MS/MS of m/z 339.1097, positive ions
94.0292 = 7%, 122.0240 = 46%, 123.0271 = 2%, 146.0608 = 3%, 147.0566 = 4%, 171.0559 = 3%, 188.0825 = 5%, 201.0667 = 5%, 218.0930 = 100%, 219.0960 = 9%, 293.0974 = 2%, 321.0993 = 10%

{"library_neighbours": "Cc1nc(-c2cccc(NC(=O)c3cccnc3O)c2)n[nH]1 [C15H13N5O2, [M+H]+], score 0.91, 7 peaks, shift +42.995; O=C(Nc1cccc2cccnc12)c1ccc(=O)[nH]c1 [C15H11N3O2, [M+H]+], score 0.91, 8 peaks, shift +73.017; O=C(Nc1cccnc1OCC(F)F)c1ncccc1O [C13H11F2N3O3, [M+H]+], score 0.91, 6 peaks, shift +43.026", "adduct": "[M+H]+", "formula": "C17H14N4O4", "precursor_ion": "C17H15N4O4+", "fragments": "321.0993 C17H13N4O3+; 218.0930 C11H12N3O2+; 201.0667 C11H9N2O2+; 188.0825 C10H10N3O+; 171.0559 C10H7N2O+; 122.0240 C6H4NO2+; 94.0292 C5H4NO+", "neutral_losses": "H2O (water) to 321.0993", "smiles": "Cc1[nH]nc(NC(=O)c2cccnc2O)c1-c1ccc2c(c1)OCO2", "instrument": "Bruker timsTOF Pro 2", "collision_energy": "40 eV", "ccs": "179.3"}
